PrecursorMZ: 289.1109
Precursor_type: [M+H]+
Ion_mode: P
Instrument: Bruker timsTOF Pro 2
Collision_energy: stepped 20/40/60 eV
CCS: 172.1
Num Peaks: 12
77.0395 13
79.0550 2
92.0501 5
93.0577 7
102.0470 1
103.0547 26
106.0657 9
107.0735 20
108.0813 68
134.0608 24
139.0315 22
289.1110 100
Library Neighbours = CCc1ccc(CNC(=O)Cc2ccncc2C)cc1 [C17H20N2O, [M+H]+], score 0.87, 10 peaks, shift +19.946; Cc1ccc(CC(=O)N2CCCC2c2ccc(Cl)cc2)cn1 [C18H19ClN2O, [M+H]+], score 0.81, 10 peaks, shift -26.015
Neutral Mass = 288.1029
Candidate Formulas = C16H17ClN2O (+2.4 ppm), C11H22F2O2S2 (+2.4 ppm), C10H19ClF2N2O3 (-5.6 ppm), C11H23ClFO3P (-7.3 ppm), C12H21N2O2PS (-8.7 ppm); 38 CHNOPSFCl formulas within 10 ppm
Formula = C16H17ClN2O
Fragments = 139.0315 C8H8Cl+, 134.0608 C8H8NO+, 108.0813 C7H10N+, 107.0735 C7H9N+, 106.0657 C7H8N+, 103.0547 C8H7+, 93.0577 C6H7N+, 77.0395 C6H5+
Rdbe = 9
Groups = amide, benzene ring, pyridine, aryl chloride
Name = N-[(1S)-1-(2-chlorophenyl)ethyl]-2-(3-methylpyridin-4-yl)acetamide
Smiles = Cc1cnccc1CC(=O)NC(C)c1ccccc1Cl
